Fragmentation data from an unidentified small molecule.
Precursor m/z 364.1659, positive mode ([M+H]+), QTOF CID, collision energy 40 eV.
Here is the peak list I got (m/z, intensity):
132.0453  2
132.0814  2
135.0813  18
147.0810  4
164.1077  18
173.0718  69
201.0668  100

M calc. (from [M+H]+): 364.1659 - 1.0073 = 363.1586 Da
My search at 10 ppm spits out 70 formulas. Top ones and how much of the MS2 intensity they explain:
C21H21N3O3 +0.9 ppm, 100%
C14H21N9OS -1.0 ppm, 100%
C11H19F2N9O3 +2.0 ppm, 100%
C18H22FN3O4 -2.2 ppm, 100%
C16H22ClN7O +3.3 ppm, 100%
Parsimony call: C21H21N3O3 (+0.9 ppm, RDBE 13) beats C14H21N9OS, which covers the fragments equally but needs more heteroatom kinds.
Product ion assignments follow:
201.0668 C11H9N2O2+, loss of C10H13NO
173.0718 C10H9N2O+, loss of C11H13NO2
164.1077 C10H14NO+, loss of C11H8N2O2
147.0810 C10H11O+, loss of C11H11N3O2
135.0813 C9H11O+, loss of C12H11N3O2
Annotated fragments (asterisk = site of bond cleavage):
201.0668 *C(=O)CCc1nc2ccccc2c(=O)[nH]1
173.0718 *CCc1nc2ccccc2c(=O)[nH]1
164.1077 *N1CCc2ccc(OC)cc2C1
147.0810 *CCc1ccc(OC)cc1C*
Compound: COc1ccc2c(c1)CN(C(=O)CCc1nc3ccccc3c(=O)[nH]1)CC2; Formula: C21H21N3O3
